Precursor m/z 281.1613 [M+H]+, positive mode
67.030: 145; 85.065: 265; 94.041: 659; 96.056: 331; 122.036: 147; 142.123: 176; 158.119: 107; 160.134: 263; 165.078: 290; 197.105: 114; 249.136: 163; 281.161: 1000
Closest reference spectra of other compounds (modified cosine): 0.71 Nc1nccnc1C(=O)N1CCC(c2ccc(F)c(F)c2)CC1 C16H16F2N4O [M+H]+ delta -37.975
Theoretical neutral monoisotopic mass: 280.1535
Top-ranked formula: C13H20N4O3
Fragment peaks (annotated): 249.136 C12H17N4O2+, 165.078 C7H9N4O+, 160.134 C8H18NO2+, 142.123 C8H16NO+, 122.036 C5H4N3O+, 96.056 C4H6N3+, 94.041 C4H4N3+, 85.065 C5H9O+
Elucidated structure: COCCN(C(=O)c1nccnc1N)C1CCOC1C
Which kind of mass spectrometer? Bruker timsTOF Pro 2
Collision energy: 20/40/60 eV combined
Collision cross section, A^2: 164.2
